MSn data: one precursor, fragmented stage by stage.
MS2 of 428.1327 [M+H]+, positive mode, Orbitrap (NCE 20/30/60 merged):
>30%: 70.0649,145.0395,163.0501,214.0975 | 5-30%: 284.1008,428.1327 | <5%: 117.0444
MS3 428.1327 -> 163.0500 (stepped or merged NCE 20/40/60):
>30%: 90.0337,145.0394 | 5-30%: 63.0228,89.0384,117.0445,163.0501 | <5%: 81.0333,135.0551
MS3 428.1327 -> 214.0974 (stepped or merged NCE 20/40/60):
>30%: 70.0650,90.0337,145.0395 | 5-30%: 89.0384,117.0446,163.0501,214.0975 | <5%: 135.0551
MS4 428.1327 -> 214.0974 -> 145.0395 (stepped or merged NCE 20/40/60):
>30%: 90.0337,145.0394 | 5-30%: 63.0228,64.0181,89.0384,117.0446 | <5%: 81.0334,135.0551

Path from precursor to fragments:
C21H17F3N5O2+ -(C9H5F3N2O)-> C12H12N3O+ -(C4H7N)-> C8H5N2O+
Formula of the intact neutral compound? C21H16F3N5O2. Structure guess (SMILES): O=C(c1n[nH]c2ccccc12)N1CCCC1c1nc(-c2cccc(C(F)(F)F)c2)no1. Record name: 3-(2-{3-[3-(TRIFLUOROMETHYL)PHENYL]-1,2,4-OXADIAZOL-5-YL}PYRROLIDINE-1-CARBONYL)-1H-INDAZOLE.
